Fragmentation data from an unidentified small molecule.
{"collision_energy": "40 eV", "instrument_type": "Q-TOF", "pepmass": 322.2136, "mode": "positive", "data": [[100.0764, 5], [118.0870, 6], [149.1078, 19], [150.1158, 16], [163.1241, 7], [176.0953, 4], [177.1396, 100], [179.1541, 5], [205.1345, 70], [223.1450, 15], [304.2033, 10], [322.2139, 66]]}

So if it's [M+H]+, the molecule itself is 322.2136 - 1.0073 = 321.2063 Da.
There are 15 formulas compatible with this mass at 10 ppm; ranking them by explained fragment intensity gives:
C17H27N3O3 +3.4 ppm, 100%
C10H24FN9O2 +8.2 ppm, 90%
C15H24FN7 -4.4 ppm, 85%
The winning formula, C17H27N3O3, shows a +3.4 ppm deviation and RDBE 6.
Major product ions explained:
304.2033 C17H26N3O2+, loss of water (H2O)
205.1345 C12H17N2O+, loss of C5H11NO2
179.1541 C11H19N2+, loss of C6H9NO3
177.1396 C11H17N2+, loss of C6H11NO3
163.1241 C10H15N2+, loss of C7H13NO3
150.1158 C9H14N2+, loss of C8H14NO3
149.1078 C9H13N2+, loss of C8H15NO3
118.0870 C5H12NO2+, loss of C12H16N2O
100.0764 C5H10NO+, loss of C12H18N2O2
Best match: CCC(C)c1nc(C)c(CC(=O)N2CC(O)CC2CO)c(C)n1 [C17H27N3O3]
